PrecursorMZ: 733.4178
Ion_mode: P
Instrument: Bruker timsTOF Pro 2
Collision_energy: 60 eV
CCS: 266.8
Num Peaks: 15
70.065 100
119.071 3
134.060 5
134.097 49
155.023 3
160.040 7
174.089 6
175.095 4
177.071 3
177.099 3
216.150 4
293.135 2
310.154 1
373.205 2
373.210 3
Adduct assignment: [2M+H]+. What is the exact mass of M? 366.2056. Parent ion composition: C42H53N8O4+. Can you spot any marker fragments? 70.065 = pyrrolinium (proline/pyrrolidine immonium). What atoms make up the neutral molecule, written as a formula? C21H26N4O2. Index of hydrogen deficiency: 11. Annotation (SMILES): Cn1cccc1C1CCCN1C(=O)NCc1cccc(C(=O)NC2CC2)c1.
